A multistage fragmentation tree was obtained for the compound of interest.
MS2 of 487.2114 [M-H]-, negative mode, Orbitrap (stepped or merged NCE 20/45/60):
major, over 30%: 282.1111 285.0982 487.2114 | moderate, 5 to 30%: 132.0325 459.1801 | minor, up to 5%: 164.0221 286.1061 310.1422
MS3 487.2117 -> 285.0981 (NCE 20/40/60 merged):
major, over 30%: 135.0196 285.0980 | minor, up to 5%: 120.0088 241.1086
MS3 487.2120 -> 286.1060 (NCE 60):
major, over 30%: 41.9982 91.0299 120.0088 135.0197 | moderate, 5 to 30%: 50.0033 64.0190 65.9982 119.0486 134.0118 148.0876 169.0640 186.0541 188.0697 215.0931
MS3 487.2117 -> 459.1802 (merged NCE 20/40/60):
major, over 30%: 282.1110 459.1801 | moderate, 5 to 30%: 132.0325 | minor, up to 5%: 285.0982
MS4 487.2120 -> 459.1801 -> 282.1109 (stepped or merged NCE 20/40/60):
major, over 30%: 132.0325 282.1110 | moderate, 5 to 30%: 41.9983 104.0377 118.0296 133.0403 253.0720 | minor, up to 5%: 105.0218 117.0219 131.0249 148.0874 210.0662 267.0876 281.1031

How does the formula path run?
C23H31N6O4S- -(C2H4)-> C21H27N6O4S-
formula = C23H32N6O4S
class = Benzenesulfonamides
smiles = CCCc1nc(C)c2c(=O)nc(-c3cc(S(=O)(=O)N4CCN(CC)CC4)ccc3OCC)[nH]n12
